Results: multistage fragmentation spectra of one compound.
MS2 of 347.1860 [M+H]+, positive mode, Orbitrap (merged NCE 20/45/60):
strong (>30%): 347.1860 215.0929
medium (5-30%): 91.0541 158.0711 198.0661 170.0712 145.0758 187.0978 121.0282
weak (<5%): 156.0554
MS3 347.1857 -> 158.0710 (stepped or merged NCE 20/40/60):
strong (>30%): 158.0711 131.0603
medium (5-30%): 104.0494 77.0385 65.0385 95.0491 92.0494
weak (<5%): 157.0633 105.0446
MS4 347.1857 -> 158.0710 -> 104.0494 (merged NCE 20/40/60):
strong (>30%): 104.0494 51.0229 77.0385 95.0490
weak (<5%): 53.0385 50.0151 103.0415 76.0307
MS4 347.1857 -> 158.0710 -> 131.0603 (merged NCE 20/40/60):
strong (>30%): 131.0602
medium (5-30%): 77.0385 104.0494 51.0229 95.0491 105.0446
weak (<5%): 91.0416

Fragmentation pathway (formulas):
C21H23N4O+ -(C12H15NO)-> C9H8N3+ -(C2H2N2)-> C7H6N+
C21H23N4O+ -(C12H15NO)-> C9H8N3+ -(CHN)-> C8H7N2+
formula: C21H22N4O
smiles: CC(CCc1ccccc1)N1CC(O)=C(c2nc3ccccc3[nH]2)C1=N
